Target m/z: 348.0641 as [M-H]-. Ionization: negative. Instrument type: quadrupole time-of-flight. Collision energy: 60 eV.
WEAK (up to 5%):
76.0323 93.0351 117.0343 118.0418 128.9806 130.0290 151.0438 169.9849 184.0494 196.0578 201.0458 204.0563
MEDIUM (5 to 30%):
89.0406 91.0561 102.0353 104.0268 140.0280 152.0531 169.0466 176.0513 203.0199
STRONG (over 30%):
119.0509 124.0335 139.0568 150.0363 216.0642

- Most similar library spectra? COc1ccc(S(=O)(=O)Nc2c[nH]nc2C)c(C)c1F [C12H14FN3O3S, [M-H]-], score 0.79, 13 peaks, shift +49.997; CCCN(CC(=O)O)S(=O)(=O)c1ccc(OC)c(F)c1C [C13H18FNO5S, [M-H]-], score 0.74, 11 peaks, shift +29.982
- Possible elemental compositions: C8H18ClFN5O5P (-1.2 ppm), C13H14F3N3O3S (+1.7 ppm), C17H12N5O2P (-4.3 ppm), C15H13ClFN5O2 (-8.0 ppm), C10H16Cl2F3N5O (+8.5 ppm); 105 CHNOPSFCl formulas within 10 ppm
- Empirical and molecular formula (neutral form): C13H14F3N3O3S
- Determine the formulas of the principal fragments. 203.0199 C8H8FO3S-; 139.0568 C8H8FO-
- Report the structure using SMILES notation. c1cc(S(=O)(=O)Nc2cnn(CC(F)F)c2)c(C)c(F)c1OC
